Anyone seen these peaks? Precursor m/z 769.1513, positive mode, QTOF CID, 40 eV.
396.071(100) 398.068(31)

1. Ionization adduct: [2M+Na]+
2. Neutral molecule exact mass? 373.0805
3. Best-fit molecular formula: C16H15ClF3N3O2
